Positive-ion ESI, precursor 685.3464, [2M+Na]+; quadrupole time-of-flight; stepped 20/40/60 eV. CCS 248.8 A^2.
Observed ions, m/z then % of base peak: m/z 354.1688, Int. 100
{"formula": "C19H25NO4", "fragments": "354.1688 C19H25NNaO4+"}
